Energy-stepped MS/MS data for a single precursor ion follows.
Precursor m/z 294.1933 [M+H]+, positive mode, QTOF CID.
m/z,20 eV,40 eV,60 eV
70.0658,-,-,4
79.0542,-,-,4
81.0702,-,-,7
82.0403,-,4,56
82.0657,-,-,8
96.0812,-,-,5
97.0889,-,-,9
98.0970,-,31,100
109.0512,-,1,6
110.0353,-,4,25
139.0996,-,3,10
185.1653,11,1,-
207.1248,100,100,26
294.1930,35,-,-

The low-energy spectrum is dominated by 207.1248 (C10H15N4O+), the high-energy spectrum by 98.0970 (C6H12N+).
1. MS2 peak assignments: 207.1248 C10H15N4O+; 185.1653 C10H21N2O+; 110.0353 C4H4N3O+; 98.0970 C6H12N+; 82.0403 C3H4N3+
2. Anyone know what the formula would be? C14H23N5O2
3. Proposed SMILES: O=C(Cc1nc[nH]n1)N1CCCCC1CN1CCOCC1
